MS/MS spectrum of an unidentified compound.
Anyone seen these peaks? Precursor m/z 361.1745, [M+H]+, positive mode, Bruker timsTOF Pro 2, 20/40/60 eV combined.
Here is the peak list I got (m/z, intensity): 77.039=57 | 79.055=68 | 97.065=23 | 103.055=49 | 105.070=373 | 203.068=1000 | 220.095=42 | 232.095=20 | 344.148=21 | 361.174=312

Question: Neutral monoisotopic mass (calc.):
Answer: 360.1661
Question: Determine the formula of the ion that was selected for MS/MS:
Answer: C17H24F3N2O3+
Question: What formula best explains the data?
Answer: C17H23F3N2O3
Question: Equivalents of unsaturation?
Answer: 6
Question: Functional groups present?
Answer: amide; primary amine; benzene ring; trifluoromethyl
Question: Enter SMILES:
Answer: Cc1ccc(CNC(=O)C2(CN)CCOCC2)c(OCC(F)(F)F)c1
